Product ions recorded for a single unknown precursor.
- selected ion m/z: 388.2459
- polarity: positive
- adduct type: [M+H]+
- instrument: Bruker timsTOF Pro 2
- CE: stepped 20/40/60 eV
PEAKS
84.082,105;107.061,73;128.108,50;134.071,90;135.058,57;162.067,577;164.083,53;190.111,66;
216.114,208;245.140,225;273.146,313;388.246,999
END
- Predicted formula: C19H29N7O2
- Annotation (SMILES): Cc1c(C(=O)N2CCCC2CN2CC(C)OC(C)C2)nnn1-c1cnn(C)c1
